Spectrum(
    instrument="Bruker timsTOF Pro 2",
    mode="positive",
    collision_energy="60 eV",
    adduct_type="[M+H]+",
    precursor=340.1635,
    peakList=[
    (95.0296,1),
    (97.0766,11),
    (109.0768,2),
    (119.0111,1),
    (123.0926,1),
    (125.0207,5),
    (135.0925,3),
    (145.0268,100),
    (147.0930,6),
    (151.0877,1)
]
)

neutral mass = 339.1558
precursor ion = C17H21F3N3O+
fragments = 145.0268 C7H4F3+; 97.0766 C5H9N2+
formula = C17H20F3N3O
rdbe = 8
groups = methoxy, tertiary amine, benzene ring, pyrrolidine, imidazole, aryl fluoride
smiles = COC1CC(c2nc(C)c(C)[nH]2)N(Cc2cc(F)c(F)cc2F)C1
